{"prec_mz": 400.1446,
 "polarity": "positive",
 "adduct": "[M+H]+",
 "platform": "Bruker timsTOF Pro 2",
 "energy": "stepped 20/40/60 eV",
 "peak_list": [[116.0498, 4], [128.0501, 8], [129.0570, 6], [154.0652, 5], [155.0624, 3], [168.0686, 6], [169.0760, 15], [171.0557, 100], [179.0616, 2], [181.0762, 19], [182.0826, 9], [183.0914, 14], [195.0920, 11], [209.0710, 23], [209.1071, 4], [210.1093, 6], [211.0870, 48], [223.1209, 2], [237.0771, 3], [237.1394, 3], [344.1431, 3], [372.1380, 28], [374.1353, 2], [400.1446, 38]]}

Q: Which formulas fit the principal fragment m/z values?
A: 237.0771 C13H9N4O+; 129.0570 C9H7N+; 128.0501 C9H6N+
Q: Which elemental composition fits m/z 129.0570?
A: C9H7N+
Q: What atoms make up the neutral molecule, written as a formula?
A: C19H21N5O3S
Q: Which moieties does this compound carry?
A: amide; benzene ring; pyridine
Q: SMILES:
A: Cc1c(C(=O)N2CCS(=O)(=O)CC(C)C2)nnn1-c1ccc2ncccc2c1
